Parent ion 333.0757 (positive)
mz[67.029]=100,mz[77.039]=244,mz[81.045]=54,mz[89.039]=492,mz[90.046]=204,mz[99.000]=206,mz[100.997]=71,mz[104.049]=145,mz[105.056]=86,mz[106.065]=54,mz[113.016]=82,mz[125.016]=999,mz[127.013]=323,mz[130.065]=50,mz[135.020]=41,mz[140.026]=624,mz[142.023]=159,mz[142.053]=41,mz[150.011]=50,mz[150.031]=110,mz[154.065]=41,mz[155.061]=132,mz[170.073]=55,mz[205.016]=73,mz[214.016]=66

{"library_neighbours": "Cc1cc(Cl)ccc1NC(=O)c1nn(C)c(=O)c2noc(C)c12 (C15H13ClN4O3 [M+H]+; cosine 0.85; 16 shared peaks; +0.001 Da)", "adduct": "[M+H]+", "formula": "C15H13ClN4O3", "name": "N-(3-chloro-2-methylphenyl)-3,6-dimethyl-7-oxo-6H,7H-[1,2]oxazolo[3,4-d]pyridazine-4-carboxamide", "smiles": "c1cc(Cl)c(C)c(NC(=O)c2nn(C)c(=O)c3noc(C)c23)c1", "instrument": "Bruker timsTOF Pro 2", "collision_energy": "60 eV", "ccs": "178.6"}
